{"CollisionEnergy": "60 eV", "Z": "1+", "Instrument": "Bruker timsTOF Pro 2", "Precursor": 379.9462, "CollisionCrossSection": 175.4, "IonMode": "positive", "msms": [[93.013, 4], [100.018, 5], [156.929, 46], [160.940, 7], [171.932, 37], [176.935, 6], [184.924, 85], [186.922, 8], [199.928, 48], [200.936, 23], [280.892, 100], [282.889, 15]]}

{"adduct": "[M+H]+", "formula": "C9H7BrFN5O4S", "smiles": "Cn1nnc(NS(=O)(=O)c2cc(Br)cc(C(=O)O)c2F)n1", "name": "5-bromo-2-fluoro-3-[(2-methyl-2H-1,2,3,4-tetrazol-5-yl)sulfamoyl]benzoic acid"}
